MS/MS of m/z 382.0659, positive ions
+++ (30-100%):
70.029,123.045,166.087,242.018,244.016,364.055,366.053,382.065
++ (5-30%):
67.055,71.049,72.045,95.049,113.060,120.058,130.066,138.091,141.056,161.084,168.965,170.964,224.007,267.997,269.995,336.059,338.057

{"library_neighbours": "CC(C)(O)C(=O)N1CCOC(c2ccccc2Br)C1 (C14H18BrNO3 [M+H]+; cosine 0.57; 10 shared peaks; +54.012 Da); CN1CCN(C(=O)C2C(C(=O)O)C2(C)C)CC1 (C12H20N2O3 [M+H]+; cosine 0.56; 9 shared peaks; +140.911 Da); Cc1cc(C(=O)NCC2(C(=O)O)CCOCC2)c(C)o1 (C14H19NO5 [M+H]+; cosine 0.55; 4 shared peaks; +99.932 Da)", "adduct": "[M+H]+", "formula": "C17H20BrNO4", "precursor_ion": "C17H21BrNO4+", "fragments": "364.055 C17H19BrNO3+; 242.018 C10H13BrNO+; 166.087 C9H12NO2+; 123.045 C7H7O2+; 70.029 C3H4NO+", "smiles": "O=C(O)CC1(CC(=O)N2CCOC(c3ccc(Br)cc3)C2)CC1", "instrument": "Bruker timsTOF Pro 2", "collision_energy": "stepped 20/40/60 eV", "ccs": "183.2"}
